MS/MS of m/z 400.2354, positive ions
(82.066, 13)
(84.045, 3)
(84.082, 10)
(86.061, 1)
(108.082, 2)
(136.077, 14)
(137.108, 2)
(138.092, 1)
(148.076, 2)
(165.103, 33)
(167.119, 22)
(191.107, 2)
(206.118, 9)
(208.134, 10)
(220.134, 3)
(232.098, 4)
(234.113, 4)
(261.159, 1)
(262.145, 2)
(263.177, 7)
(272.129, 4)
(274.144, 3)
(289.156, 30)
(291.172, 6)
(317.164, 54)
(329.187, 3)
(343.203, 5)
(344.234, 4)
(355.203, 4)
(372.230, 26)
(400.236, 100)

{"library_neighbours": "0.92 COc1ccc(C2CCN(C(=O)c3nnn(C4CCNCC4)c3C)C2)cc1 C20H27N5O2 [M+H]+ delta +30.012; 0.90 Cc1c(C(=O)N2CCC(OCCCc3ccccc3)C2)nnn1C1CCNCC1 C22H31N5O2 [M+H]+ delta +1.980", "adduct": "[M+H]+", "candidate_formulas": "C20H34ClN3O3 (-1.9 ppm), C21H29N5O3 (+2.7 ppm), C17H34FNO8 (+3.2 ppm), C21H37NO2S2 (+3.9 ppm), C26H29N3O (-7.4 ppm); 53 CHNOPSFCl formulas within 10 ppm", "formula": "C21H29N5O3", "smiles": "COc1cc(OC)cc(C2CCN(C(=O)c3nnn(C4CCNCC4)c3C)C2)c1", "instrument": "Bruker timsTOF Pro 2", "collision_energy": "20 eV", "ccs": "198.6"}
